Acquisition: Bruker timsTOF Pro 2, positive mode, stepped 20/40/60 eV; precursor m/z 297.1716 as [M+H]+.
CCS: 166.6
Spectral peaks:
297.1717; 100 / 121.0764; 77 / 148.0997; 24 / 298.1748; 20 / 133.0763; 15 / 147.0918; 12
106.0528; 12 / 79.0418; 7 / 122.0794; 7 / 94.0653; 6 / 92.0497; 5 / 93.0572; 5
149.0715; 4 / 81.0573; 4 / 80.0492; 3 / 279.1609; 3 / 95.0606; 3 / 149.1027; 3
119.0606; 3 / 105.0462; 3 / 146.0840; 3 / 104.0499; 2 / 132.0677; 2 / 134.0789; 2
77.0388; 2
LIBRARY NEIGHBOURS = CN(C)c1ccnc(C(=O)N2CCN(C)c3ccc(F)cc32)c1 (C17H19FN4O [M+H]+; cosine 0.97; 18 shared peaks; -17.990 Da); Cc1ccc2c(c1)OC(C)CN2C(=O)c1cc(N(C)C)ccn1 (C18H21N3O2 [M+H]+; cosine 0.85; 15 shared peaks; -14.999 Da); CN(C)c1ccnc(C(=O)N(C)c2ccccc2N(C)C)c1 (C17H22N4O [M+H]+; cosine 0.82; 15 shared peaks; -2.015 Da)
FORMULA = C17H20N4O
FRAGMENTS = 148.0997 C9H12N2+; 147.0918 C9H11N2+; 133.0763 C8H9N2+; 121.0764 C7H9N2+; 106.0528 C6H6N2+
RDBE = 10
SMILES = CN(C)c1ccnc(C(=O)N2CCN(C)c3ccccc32)c1
